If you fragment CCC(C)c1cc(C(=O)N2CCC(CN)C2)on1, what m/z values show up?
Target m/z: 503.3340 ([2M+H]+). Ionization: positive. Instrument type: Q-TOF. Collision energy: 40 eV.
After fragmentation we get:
STRONG [30-100%] at m/z 252.1710.
MEDIUM [5-30%] at m/z 196.1076, 223.1455, 235.1440.
